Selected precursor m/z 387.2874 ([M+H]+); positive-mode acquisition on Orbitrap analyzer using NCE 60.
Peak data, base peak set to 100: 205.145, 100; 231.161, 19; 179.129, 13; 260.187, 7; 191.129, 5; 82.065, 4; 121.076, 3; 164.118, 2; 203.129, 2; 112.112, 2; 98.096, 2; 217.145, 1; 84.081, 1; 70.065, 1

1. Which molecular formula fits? C21H34N6O
2. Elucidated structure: C1CN(CC(=O)N2CCCCCC2)CCN1c1cc(N2CCCC2)nc(C)n1
3. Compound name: 1-(azepan-1-yl)-2-{4-[2-methyl-6-(pyrrolidin-1-yl)pyrimidin-4-yl]piperazin-1-yl}ethan-1-one
